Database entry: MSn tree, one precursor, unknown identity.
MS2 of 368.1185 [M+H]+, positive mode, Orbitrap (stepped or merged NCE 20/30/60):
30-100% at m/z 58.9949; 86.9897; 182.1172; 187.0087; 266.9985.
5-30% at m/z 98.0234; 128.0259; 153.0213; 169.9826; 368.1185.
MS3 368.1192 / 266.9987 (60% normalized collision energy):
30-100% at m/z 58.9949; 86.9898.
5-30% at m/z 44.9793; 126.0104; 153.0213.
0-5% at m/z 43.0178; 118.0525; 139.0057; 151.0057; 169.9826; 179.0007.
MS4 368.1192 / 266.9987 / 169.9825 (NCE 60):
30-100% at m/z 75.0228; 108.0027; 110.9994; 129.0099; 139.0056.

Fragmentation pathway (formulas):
C17H23ClN3O2S+, minus C6H15N gives C11H8ClN2O2S+, minus C4H3NO2 gives C7H5ClNS+
formula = C17H22ClN3O2S
smiles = O=C1N=C(Nc2ccc(Cl)cc2)SC1CC(=O)NCCCCCC
